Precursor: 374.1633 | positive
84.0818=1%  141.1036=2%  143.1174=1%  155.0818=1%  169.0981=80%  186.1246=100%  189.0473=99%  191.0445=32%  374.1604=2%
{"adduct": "[M+H]+", "neutral_mass": "373.1557", "formula": "C20H24ClN3O2", "smiles": "CNC(=O)C1CCCN(C(=O)NC(C)c2ccc(Cl)c3ccccc23)C1", "name": "N1-[1-(4-chloronaphthalen-1-yl)ethyl]-N3-methylpiperidine-1,3-dicarboxamide", "instrument": "Bruker timsTOF Pro 2", "collision_energy": "20 eV", "ccs": "190.5"}
